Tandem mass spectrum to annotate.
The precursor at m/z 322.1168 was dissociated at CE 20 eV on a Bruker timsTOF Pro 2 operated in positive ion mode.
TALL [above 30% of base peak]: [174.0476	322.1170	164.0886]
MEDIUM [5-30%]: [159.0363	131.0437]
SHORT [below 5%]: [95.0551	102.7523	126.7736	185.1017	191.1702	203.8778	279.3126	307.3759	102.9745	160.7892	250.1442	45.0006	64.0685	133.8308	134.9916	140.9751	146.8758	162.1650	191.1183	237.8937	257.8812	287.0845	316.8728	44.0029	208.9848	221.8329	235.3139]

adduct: [M+H]+
formula: C16H14F3N3O
smiles: O=C(NC1CCCc2cc(F)ccc21)c1cc(C(F)F)ncn1
